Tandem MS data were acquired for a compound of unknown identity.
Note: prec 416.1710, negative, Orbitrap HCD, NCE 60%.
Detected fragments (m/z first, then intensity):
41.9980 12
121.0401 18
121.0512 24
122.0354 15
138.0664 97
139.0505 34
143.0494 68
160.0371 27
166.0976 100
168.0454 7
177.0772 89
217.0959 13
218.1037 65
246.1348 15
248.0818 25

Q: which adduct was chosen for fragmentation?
[M-H]-
Which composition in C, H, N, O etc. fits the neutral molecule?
C23H23N5O3
Predicted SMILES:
c1(OCC)ccc2ccccc2c1C(=O)Nc1cc(C)nn1-c1nc(=O)cc(CC)[nH]1
